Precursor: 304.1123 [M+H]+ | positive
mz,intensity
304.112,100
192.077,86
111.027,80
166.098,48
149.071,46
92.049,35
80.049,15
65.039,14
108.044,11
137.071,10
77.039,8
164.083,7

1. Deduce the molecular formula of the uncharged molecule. C15H17N3O2S
2. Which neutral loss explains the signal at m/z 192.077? C6H8S
3. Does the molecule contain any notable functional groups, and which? amide, thiophene, pyrimidine
4. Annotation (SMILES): C1c2ncn(C)c(=O)c2CCN1C(=O)C(C)c1cccs1
5. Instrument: Bruker timsTOF Pro 2
6. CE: 20/40/60 eV combined
7. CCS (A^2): 168.7
